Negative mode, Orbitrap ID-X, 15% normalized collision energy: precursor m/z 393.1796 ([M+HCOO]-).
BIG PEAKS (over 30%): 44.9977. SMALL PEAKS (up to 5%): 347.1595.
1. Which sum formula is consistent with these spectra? C18H20N8
2. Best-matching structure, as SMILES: c1cn(-c2cc(N3CCN(c4cc(C5CC5)ncn4)CC3)ncn2)cn1
